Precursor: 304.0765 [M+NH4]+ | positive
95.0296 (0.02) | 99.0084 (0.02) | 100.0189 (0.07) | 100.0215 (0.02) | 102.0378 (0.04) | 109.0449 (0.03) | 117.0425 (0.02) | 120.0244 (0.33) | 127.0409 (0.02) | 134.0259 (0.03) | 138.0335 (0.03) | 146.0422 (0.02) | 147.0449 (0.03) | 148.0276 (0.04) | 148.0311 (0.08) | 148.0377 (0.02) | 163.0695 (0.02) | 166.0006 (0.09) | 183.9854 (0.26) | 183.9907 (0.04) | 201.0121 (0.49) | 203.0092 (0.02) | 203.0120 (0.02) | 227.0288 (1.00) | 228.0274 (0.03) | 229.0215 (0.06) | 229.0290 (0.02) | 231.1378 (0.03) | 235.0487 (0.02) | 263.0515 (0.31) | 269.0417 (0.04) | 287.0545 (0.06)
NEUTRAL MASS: 286.0424
FORMULA: C11H11FN2O4S
FRAGMENTS: 269.0417 C11H10FN2O3S+, 227.0288 C9H8FN2O2S+, 201.0121 C10H5N2OS+, 120.0244 C7H3FN+
DIAGNOSTIC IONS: 109.0449 = fluorobenzyl
SMILES: CC(CC(=O)O)NS(=O)(=O)c1cccc(F)c1C#N
NAME: (3R)-3-(2-cyano-3-fluorobenzenesulfonamido)butanoic acid
INSTRUMENT: Bruker timsTOF Pro 2
COLLISION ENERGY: stepped 20/40/60 eV
CCS: 161.5
